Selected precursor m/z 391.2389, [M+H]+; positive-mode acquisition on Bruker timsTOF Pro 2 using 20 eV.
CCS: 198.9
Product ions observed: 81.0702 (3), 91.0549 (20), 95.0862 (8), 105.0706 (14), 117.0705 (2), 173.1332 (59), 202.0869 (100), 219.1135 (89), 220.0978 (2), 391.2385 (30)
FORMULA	C25H30N2O2
FRAGMENTS	219.1135 C12H15N2O2+, 202.0869 C12H12NO2+, 173.1332 C13H17+
DIAGNOSTIC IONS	91.0549 = benzyl/tropylium
GROUPS	amide, lactam, benzene ring
SMILES	O=C(NC(c1ccccc1)C1CCCCC1)c1cccc(CN2CCCC2=O)c1
